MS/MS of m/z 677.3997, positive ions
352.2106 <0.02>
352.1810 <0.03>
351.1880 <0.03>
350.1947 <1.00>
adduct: [2M+Na]+
neutral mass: 327.2059
formula: C18H25N5O
instrument: Bruker timsTOF Pro 2
collision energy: 60 eV
ccs: 263.6
